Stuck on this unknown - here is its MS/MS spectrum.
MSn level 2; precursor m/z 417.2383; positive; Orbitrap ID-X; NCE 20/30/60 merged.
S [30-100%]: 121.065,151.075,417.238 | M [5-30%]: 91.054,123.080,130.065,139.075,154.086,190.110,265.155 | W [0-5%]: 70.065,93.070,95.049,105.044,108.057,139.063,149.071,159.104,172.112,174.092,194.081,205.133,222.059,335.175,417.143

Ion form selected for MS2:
[M+H]+
Deduce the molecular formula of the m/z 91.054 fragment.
C7H7+
Anyone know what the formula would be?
C23H32N2O5
Which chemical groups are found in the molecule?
alcohol, methoxy, tertiary amine, aniline nitrogen, benzene ring, piperazine
SMILES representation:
COc1ccc(OC)c(COCC(O)CN2CCN(c3ccccc3OC)CC2)c1
